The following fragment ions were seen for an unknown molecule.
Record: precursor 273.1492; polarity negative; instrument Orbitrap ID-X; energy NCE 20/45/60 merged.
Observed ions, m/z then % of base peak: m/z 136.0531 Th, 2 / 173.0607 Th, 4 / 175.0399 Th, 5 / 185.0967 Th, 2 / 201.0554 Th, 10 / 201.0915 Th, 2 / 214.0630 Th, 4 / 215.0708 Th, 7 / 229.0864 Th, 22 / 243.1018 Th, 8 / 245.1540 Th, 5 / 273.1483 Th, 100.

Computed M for [M-H]-: 273.1492 + 1.0073 = 274.1565
Of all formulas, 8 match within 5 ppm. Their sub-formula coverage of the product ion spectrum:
C7H20F2N6O3 -0.1 ppm, 92%
C15H24F2S -0.7 ppm, 79%
C17H22O3 -1.5 ppm, 100%
C12H23ClN4O +1.6 ppm, 69%
C10H22N6OS -4.0 ppm, 97%
Parsimony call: C17H22O3 (-1.5 ppm, RDBE 7) beats C10H22N6OS, which covers the fragments equally but needs more heteroatom kinds.
Annotated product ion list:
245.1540 C16H21O2-, loss of carbon monoxide (CO)
243.1018 C15H15O3-, loss of C2H6
229.0864 C14H13O3-, loss of C3H8
215.0708 C13H11O3-, loss of C4H10
201.0554 C12H9O3-, loss of C5H12
175.0399 C10H7O3-, loss of C7H14
173.0607 C11H9O2-, loss of C6H12O
Structural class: Organooxygen compounds / Carbonyl compounds
Pretty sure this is CCC(C)C=C(C)C=Cc1cc(O)c(C)c(O)c1C=O - formula checks out as C17H22O3.
